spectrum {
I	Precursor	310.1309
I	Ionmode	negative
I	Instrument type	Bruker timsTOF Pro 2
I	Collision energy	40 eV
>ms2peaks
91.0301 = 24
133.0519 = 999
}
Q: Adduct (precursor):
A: [M-H]-
Q: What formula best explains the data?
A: C16H17N5O2
Q: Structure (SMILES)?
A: c1ccc(CC(CO)NC(=O)Nc2nnc3ccccn23)cc1
